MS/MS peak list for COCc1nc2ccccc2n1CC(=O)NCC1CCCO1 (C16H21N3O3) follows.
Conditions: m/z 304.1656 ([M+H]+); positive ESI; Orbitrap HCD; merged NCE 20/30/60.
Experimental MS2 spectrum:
[43.0177,5][C2H3O+]  [55.0540,6][C4H7+]  [57.0697,5][C4H9+]  [67.0539,14][C5H7+]  [85.0645,8][C5H9O+]  [131.0601,24][C8H7N2+]  [133.0758,6][C8H9N2+]  [145.0758,16][C9H9N2+]  [172.0868,6][C10H10N3+]  [188.0817,11][C10H10N3O+]  [272.1392,100][C15H18N3O2+]  [304.1653,88][C16H22N3O3+]
